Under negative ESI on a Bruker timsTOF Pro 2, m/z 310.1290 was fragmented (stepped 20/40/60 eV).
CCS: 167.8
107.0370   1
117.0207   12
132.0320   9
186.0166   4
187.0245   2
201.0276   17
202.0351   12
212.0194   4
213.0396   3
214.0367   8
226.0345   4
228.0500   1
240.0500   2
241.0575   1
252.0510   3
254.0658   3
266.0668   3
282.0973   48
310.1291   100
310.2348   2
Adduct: [M-H]-
Formula: C14H16F3N5
Fragments: 282.0973 C12H11F3N5-, 252.0510 C10H5F3N5-, 226.0345 C8H3F3N5-, 214.0367 C7H3F3N5-, 212.0194 C7HF3N5-, 202.0351 C6H3F3N5-, 132.0320 C5H2N5-, 117.0207 C5HN4-
Name: 6-(2-cyclobutylpyrrolidin-1-yl)-2-(trifluoromethyl)-9H-purine
Smiles: FC(F)(F)c1nc(N2CCCC2C2CCC2)c2nc[nH]c2n1
